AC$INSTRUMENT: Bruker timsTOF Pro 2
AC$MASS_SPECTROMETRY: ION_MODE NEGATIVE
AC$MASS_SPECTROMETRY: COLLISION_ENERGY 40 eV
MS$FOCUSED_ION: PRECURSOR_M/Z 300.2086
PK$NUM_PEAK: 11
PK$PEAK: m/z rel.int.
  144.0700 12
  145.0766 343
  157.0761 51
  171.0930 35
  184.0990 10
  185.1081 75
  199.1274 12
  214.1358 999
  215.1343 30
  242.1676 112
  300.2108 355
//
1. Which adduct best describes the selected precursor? [M-H]-
2. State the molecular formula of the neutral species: C18H27N3O
3. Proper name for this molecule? 2-methyl-4-[3-(5-methyl-1H-1,3-benzodiazol-2-yl)piperidin-1-yl]butan-2-ol
4. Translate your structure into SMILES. Cc1ccc2[nH]c(C3CCCN(CCC(C)(C)O)C3)nc2c1
